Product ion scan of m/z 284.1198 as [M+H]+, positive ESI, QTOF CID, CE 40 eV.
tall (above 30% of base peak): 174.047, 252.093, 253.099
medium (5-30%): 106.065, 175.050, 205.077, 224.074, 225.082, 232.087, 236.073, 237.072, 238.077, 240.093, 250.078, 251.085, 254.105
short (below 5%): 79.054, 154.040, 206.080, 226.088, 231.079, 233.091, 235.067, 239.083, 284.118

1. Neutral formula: C16H14FN3O
2. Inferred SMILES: COCc1cccc(Nc2ncnc3c(F)cccc23)c1
